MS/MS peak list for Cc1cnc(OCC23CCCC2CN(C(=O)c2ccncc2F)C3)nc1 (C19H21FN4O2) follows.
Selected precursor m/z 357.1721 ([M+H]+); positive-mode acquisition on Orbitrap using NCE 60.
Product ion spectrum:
111.0550:999[C5H7N2O+] 124.0191:799[C6H3FNO+] 96.0241:83[C5H3FN+] 107.0853:66[C8H11+] 98.0398:63[C5H5FN+] 79.0540:58[C6H7+] 247.1242:50[C14H16FN2O+]
